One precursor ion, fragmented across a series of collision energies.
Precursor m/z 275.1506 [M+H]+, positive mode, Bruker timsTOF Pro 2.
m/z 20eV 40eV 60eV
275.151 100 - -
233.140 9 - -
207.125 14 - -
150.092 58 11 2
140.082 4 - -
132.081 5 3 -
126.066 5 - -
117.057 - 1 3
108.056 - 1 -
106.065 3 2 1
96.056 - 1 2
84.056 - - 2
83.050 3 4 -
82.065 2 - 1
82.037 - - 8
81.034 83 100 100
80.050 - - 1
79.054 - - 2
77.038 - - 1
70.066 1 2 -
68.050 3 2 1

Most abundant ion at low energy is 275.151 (C14H19N4O2+); at high energy it is 81.034 (C5H5O+).
- Fragment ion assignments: 207.125 C10H15N4O+, 150.092 C9H12NO+, 81.034 C5H5O+
- Formula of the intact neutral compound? C14H18N4O2
- Which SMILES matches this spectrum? CC(=O)Nc1ccn(C2CCN(Cc3ccco3)C2)n1
